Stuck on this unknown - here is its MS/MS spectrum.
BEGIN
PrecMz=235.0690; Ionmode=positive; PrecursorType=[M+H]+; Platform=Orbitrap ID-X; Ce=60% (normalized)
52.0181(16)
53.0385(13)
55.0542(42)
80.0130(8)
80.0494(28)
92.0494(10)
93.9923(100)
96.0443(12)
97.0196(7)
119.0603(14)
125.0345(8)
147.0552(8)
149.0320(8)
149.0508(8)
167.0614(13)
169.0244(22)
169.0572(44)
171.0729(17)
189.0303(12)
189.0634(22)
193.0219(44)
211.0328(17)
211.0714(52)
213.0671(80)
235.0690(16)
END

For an [M+H]+ ion, the uncharged species has mass 235.0690 - 1.0073 = 234.0617 Da.
For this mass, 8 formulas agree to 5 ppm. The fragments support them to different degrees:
C9H9F3N2O2 +0.5 ppm, 67%
C7H6N8O2 +1.5 ppm, 57%
C7H14N4OS2 +3.5 ppm, 40%
m/z 167.0614 cannot arise from C7H6N8O2, but from C9H9F3N2O2 it is readily C8H8FN2O+.
Most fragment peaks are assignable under C9H9F3N2O2, so it is kept (+0.5 ppm, RDBE 5).
Main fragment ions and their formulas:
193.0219 C6H4F3N2O2+, loss of C3H6
189.0634 C8H8F3N2+, loss of formic acid (or H2O + CO) (CH2O2)
169.0572 C8H7F2N2+, loss of CH3FO2
93.9923 C4NO2+, loss of C5H10F3N
55.0542 C4H7+, loss of C5H3F3N2O2
Explained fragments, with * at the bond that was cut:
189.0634 *c1c(C(F)(F)F)nc2n1CCCC2
55.0542 *CCCC*
What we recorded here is 2-(trifluoromethyl)-5H,6H,7H,8H-imidazo[1,2-a]pyridine-3-carboxylic acid, with formula C9H9F3N2O2 and SMILES O=C(O)c1c(C(F)(F)F)nc2n1CCCC2.
